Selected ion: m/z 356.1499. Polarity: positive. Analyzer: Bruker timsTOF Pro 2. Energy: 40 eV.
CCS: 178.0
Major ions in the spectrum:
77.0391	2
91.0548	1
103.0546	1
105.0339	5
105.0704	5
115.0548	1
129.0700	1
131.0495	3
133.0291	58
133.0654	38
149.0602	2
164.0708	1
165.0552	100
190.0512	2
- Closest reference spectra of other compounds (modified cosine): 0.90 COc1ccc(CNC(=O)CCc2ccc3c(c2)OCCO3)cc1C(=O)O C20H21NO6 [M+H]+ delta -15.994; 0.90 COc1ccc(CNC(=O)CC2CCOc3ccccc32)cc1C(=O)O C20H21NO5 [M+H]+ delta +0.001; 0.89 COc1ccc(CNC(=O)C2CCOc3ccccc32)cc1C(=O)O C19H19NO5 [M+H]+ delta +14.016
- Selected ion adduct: [M+H]+
- Monoisotopic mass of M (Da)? 355.1420
- Possible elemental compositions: C20H21NO5 (+1.8 ppm), C15H22ClF4N3 (-3.4 ppm), C13H24ClF2N5S (+4.9 ppm), C18H18FN5O2 (-5.2 ppm); 64 CHNOPSFCl formulas within 10 ppm
- Give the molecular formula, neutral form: C20H21NO5
- What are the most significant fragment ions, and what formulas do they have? 165.0552 C9H9O3+; 133.0654 C9H9O+; 133.0291 C8H5O2+; 105.0704 C8H9+; 105.0339 C7H5O+
- Translate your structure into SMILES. COc1ccc(CNC(=O)CC2OCCc3ccccc32)cc1C(=O)O
